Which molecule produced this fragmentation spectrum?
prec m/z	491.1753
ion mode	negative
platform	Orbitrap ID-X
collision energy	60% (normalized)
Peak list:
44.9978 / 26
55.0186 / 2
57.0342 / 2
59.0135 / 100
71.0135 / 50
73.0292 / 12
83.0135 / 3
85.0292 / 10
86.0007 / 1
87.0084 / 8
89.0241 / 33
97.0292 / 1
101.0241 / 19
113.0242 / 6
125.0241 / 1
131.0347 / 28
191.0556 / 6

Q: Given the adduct [M+HCOO]-, what is the neutral mass? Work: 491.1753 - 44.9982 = 446.1771 Da.
Against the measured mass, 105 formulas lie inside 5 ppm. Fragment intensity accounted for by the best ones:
C17H30N6O4S2 +0.2 ppm, 100%
C17H22N10O5 -0.8 ppm, 100%
C18H29F3O9 +1.6 ppm, 100%
C24H30O6S +1.8 ppm, 100%
C20H30O11 -3.8 ppm, 100%
Equal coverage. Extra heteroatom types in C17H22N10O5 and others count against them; C20H30O11 stands (-3.8 ppm, RDBE 6).
Going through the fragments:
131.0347 C5H7O4-, loss of C16H24O9
89.0241 C3H5O3-, loss of C18H26O10
71.0135 C3H3O2-, loss of C18H28O11
59.0135 C2H3O2-, loss of C19H28O11; acetate or sugar cross-ring ion
44.9978 CHO2-, loss of C20H30O11
Fragmentation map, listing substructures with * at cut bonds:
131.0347 *C1OCC(O)C(O)C1O
71.0135 *CC(O)C(*)O
Verdict: 2-(4-methoxyphenyl)ethyl 6-O-a-L-arabinopyranosyl-b-D-glucopyranoside, formula C20H30O11, SMILES C1(OCCc2ccc(OC)cc2)OC(COC2OCC(O)C(O)C2O)C(O)C(O)C1O.
